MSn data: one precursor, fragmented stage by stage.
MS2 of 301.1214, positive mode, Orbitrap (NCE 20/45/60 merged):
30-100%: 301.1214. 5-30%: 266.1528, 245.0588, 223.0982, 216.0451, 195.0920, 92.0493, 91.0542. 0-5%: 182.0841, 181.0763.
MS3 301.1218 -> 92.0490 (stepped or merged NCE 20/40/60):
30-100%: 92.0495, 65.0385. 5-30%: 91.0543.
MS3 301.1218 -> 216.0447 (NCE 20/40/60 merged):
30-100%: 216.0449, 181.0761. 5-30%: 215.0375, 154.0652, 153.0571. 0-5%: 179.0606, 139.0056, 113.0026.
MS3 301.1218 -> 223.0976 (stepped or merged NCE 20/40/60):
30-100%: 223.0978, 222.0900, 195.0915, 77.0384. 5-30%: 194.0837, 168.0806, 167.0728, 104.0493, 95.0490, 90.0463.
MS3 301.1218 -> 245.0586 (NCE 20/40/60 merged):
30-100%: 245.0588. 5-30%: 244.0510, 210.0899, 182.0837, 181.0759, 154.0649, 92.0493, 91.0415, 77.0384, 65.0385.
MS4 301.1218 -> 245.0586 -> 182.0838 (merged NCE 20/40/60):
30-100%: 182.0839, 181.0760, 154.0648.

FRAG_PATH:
C16H18ClN4+ -(C3H7Cl)-> C13H11N4+
C16H18ClN4+ -(C4H8)-> C12H10ClN4+
ADDUCT	[M+H]+
FORMULA	C16H17ClN4
SMILES	CCCCc1ccc(-n2nc3cc(N)c(Cl)cc3n2)cc1
